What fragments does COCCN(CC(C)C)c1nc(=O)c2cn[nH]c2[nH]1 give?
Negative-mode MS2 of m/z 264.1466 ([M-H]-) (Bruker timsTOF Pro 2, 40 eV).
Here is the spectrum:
Mass  INTENSITY
67.0284  5.4
92.0251  17.7
97.0776  33.5
106.0174  31.0
106.0278  29.7
106.0411  4.5
107.0363  6.9
133.0158  32.5
133.0523  29.5
133.0562  5.5
134.0347  4.3
163.0978  8.8
174.0421  98.2
176.0578  77.3
206.1056  100.0
232.1209  40.9
CCS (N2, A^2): 166.1
